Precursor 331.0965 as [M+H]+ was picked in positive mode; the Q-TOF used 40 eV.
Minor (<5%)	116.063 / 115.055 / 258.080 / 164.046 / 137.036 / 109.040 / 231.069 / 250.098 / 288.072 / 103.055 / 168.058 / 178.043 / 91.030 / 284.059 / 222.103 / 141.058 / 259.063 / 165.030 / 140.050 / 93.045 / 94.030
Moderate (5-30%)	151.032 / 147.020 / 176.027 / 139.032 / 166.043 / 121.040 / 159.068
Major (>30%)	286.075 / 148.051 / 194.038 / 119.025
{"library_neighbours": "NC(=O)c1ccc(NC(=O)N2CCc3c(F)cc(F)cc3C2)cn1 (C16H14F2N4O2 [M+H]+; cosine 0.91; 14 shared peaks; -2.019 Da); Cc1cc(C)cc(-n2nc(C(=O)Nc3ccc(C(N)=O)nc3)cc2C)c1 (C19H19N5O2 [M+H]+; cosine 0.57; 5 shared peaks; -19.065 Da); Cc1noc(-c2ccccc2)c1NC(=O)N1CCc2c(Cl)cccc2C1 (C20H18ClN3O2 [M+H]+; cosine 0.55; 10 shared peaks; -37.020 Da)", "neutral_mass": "330.0884", "candidate_formulas": "C13H15F5O4 (+0.5 ppm), C16H15ClN4O2 (+2.6 ppm), C15H23O2PS2 (+4.6 ppm), C8H19ClN6O4S (+4.6 ppm), C11H12F6N4O (-7.0 ppm); 83 CHNOPSFCl formulas within 10 ppm", "formula": "C16H15ClN4O2", "name": "N-(6-carbamoylpyridin-3-yl)-6-chloro-1,2,3,4-tetrahydroisoquinoline-2-carboxamide", "smiles": "NC(=O)c1ccc(NC(=O)N2CCc3cc(Cl)ccc3C2)cn1"}
